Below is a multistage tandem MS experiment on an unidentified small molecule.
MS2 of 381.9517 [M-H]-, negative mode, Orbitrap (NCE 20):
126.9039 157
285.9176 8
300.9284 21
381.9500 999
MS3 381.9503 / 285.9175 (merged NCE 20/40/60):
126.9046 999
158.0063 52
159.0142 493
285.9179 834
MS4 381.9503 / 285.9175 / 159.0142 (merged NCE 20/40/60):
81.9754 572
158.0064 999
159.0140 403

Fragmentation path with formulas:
C13H9IN3OS-, minus C4H4N2O gives C9H5INS-, minus I gives C9H5NS-
1. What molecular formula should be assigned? C13H10IN3OS
2. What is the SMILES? CC1=NN(c2nc(-c3ccc(I)cc3)cs2)C(=O)C1
3. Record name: 2-[4-(4-Iodo-phenyl)-thiazol-2-yl]-5-methyl-2,4-dihydro-pyrazol-3-one
